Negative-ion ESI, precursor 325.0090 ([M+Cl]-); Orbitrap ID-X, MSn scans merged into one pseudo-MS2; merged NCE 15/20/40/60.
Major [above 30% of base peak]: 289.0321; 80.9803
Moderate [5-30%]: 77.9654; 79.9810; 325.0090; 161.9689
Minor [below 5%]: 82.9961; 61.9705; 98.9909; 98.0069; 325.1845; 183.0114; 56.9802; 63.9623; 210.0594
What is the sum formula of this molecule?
C10H14N2O4S2
What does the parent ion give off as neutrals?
ClH (hydrogen chloride) to 289.0321
Detected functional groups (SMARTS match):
amide, sulfonamide, thiophene
What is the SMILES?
CC1(NC(=O)c2csc(S(N)(=O)=O)c2)CCOC1
